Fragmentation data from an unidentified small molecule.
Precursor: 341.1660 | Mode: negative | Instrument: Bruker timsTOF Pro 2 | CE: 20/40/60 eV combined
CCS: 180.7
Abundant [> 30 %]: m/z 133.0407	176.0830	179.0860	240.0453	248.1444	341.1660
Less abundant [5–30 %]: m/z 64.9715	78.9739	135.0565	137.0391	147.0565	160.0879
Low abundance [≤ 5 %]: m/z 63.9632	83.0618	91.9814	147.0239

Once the [M-H]- adduct is accounted for, M = 341.1660 + 1.0073 = 342.1733 Da.
formula_candidates=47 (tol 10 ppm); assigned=C15H26N4O3S; error=+2.1 ppm; rdbe=5
Fragment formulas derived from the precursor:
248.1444 C10H22N3O2S-, loss of C5H3NO
240.0453 C9H10N3O3S-, loss of C6H15N
179.0860 C6H15N2O2S-, loss of C9H10N2O
176.0830 C9H10N3O-, loss of C6H15NO2S
135.0565 C7H7N2O-, loss of C8H18N2O2S
133.0407 C7H5N2O-, loss of C8H20N2O2S
78.9739 HNO2S-, loss of C15H24N3O
Hence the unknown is c1cc[nH]c1C(=O)N1CCN(S(=O)(=O)N(CCC)CCC)CC1, corresponding to C15H26N4O3S.
